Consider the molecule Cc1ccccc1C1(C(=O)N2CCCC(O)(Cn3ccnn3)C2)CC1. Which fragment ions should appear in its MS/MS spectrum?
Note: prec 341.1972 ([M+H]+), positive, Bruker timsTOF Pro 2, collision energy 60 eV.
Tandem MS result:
intense [> 30 %]	91.0546 [C7H7+], 131.0860 [C10H11+]
moderate [5–30 %]	116.0623 [C9H8+], 129.0702 [C10H9+], 115.0549 [C9H7+]
faint [≤ 5 %]	128.0628 [C10H8+], 103.0546 [C8H7+], 96.0813 [C6H10N+]
